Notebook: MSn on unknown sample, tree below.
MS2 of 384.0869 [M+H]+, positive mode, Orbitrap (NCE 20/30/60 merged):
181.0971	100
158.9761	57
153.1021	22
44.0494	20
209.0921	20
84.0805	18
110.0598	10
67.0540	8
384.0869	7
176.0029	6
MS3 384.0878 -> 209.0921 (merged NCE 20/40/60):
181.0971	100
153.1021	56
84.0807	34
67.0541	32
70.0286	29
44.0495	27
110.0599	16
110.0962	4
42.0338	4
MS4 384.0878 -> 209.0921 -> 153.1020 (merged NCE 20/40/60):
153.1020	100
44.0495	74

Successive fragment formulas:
C17H20Cl2N3O3+ -(C7H7Cl2N)-> C10H13N2O3+ -(C2O2)-> C8H13N2O+
Which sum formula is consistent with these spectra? C17H19Cl2N3O3. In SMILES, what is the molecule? CC(C(=O)NCc1ccc(Cl)cc1Cl)N1C(=O)NC2(CCCC2)C1=O.
